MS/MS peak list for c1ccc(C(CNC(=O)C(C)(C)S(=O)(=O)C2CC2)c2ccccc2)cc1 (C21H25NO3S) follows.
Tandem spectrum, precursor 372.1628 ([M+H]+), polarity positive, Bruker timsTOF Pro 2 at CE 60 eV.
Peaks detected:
(72.082 10); (77.040 11); (89.007 18); (100.077 9)
(102.047 2); (103.055 84); (141.070 10); (152.063 4)
(153.070 7); (165.071 95); (166.078 100); (178.079 15)
(179.086 26); (181.102 25)
